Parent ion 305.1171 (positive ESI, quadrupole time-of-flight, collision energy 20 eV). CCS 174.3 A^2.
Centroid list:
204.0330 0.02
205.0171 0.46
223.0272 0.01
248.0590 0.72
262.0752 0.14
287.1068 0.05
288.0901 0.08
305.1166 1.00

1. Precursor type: [M+H]+
2. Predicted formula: C15H17ClN4O
3. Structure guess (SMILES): c1c(Cl)cccc1-n1ccc(C(=O)N2CCNC(C)C2)n1
